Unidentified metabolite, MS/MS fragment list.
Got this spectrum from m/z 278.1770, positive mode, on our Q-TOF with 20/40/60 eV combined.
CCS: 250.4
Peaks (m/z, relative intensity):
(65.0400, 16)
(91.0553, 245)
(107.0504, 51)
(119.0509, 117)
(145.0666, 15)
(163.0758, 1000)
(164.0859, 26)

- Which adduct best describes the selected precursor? [M+H]+
- Label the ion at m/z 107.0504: C7H7O+
- Proposed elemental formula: C16H23NO3
- Number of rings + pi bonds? 6
- Resolved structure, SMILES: CC(NC1CCC(O)CC1)c1ccc2c(c1)OCCO2
